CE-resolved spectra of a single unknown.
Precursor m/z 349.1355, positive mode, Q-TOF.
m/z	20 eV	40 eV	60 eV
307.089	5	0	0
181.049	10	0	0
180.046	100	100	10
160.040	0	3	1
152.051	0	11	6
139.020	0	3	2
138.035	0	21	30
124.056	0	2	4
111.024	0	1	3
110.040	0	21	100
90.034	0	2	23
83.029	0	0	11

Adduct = [M+H]+
Formula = C18H18F2N2O3
Smiles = CC(=O)Nc1cc(C(=O)Nc2cc(F)ccc2OC(C)C)ccc1F
